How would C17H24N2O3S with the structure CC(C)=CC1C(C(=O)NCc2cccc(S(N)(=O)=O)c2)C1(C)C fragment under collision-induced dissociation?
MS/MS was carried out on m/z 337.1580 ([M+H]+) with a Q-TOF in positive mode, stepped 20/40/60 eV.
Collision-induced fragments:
mz = [69.070,77.039,79.054,83.085,106.065,123.117,125.133,170.028,269.096,337.158]
intensity = [28,32,34,9,10,12,19,100,8,100]
ann = ["C5H9+","C6H5+","C6H7+","C6H11+","C7H8N+","C9H15+","C9H17+","C7H8NO2S+","C12H17N2O3S+","C17H25N2O3S+"]
CCS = 178.8
